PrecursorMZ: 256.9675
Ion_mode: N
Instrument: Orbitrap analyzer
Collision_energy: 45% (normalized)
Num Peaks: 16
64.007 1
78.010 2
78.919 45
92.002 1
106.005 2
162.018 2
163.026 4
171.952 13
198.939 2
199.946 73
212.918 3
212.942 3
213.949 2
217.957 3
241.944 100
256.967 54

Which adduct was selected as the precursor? [M-H]-
Q: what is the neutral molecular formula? C7H7BrN4O2
What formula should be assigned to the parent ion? C7H6BrN4O2-
Substructures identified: imidazole; pyrimidine; aryl bromide
Predicted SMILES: O=c1n(C)c(=O)c2[nH]c(Br)nc2n1C
Q: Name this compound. 8-Bromotheophylline
